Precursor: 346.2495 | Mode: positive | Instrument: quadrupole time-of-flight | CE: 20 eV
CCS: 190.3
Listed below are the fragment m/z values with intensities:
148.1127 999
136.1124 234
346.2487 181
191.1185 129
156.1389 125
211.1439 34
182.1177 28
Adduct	[M+H]+
Formula	C20H31N3O2
Smiles	CCCNc1ccc(CNC(=O)N2CCOC3(CCCCC3)C2)cc1
